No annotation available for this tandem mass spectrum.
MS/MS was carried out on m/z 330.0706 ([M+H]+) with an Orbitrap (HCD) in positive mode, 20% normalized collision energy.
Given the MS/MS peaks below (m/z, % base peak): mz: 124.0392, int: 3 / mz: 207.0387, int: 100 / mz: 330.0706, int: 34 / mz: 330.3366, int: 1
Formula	C16H12FN3O2S
Smiles	O=C(OC1CN(c2nc3ccc(F)cc3s2)C1)c1cccnc1
